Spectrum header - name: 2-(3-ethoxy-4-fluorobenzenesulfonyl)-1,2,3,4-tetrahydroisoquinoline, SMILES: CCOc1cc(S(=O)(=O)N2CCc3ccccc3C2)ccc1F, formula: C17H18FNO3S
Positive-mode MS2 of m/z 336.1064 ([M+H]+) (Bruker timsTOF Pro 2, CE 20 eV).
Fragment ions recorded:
127.0193 | 5%
132.0812 | 63% C9H10N+
139.0557 | 8% C8H8FO+
153.0710 | 3%
155.0507 | 4%
174.9864 | 6% C6H4FO3S+
203.0178 | 100% C8H8FO3S+
205.0146 | 5%
307.0797 | 5% C16H16FO3S+
336.1062 | 59% C17H19FNO3S+
CCS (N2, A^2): 175.5
